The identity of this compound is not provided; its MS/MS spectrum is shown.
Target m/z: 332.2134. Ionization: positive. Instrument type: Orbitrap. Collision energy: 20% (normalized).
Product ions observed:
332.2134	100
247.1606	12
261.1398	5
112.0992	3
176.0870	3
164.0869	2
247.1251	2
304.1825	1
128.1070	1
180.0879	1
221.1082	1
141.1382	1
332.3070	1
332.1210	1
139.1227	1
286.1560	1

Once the [M+H]+ adduct is accounted for, M = 332.2134 - 1.0073 = 331.2061 Da.
At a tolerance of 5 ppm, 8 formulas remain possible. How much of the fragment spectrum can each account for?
C19H26FN3O +0.4 ppm, 90%
C11H28ClF2N7 -0.5 ppm, 20%
C9H24F3N9O +1.6 ppm, 84%
C21H30ClN -1.7 ppm, 26%
C16H27F2N3O2 -3.0 ppm, 26%
Highest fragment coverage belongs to C19H26FN3O, which deviates by +0.4 ppm and has RDBE 8.
Explained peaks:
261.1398 C15H18FN2O+, loss of pyrrolidine (C4H9N)
247.1606 C15H20FN2+, loss of C4H7NO
Substructure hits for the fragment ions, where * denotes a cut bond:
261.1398 *C1CCN(C(C(=O)NC2CC2)c2ccc(F)cc2)C1
247.1606 *C(c1ccc(F)cc1)N1CCC(N2CCCC2)C1
Spectrum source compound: O=C(NC1CC1)C(c1ccc(F)cc1)N1CCC(N2CCCC2)C1, C19H26FN3O.
